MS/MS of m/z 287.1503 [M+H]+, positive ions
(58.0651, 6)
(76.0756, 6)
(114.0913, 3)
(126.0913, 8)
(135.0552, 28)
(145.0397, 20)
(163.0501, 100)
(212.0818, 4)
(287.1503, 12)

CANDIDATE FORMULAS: C15H18N4O2 (+0.2 ppm), C7H20ClFN8O (-0.8 ppm), C9H24Cl2N6 (-3.2 ppm), C10H18F4N4O (+4.7 ppm); 12 CHNOPSFCl formulas within 5 ppm
FORMULA: C15H18N4O2
SMILES: CN1CCOC2CN(C(=O)c3ccc4cc[nH]c4n3)CC21
INSTRUMENT: Orbitrap ID-X
COLLISION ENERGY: NCE 30%
